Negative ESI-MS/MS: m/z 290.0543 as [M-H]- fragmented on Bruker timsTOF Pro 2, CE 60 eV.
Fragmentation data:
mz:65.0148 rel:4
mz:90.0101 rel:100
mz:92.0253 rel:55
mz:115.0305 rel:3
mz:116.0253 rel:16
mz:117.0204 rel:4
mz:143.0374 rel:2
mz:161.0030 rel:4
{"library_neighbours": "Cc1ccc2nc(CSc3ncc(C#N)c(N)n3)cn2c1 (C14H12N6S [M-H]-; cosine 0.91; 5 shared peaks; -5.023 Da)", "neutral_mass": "291.0612", "candidate_formulas": "C12H13N5S2 (+1.2 ppm), C8H18FNO5S2 (+1.8 ppm), C13H16Cl2FNO (+7.8 ppm); 51 CHNOPSFCl formulas within 10 ppm", "formula": "C12H13N5S2", "groups": "nitrile; thioether; thiazole; pyrimidine", "smiles": "CCCc1nc(CSc2ncc(C#N)c(N)n2)cs1"}
